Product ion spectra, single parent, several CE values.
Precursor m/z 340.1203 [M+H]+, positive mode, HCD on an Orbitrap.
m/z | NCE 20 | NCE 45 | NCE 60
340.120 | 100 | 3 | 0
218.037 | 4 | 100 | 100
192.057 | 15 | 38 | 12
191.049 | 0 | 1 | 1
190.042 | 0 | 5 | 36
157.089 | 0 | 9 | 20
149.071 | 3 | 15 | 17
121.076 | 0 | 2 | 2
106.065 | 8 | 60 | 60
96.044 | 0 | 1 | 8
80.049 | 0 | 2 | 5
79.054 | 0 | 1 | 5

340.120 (C19H19ClN3O+) dominates at low energy and 218.037 (C12H9ClNO+) at high energy.
FRAGMENTS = 218.037 C12H9ClNO+, 192.057 C11H11ClN+, 190.042 C11H9ClN+, 157.089 C11H11N+, 149.071 C8H9N2O+, 106.065 C7H8N+
FORMULA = C19H18ClN3O
SMILES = CC(NC(=O)c1cc(-c2ccc(Cl)cc2)cn1C)c1cccnc1
NAME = 4-(4-CHLOROPHENYL)-1-METHYL-N-[1-(PYRIDIN-3-YL)ETHYL]-1H-PYRROLE-2-CARBOXAMIDE
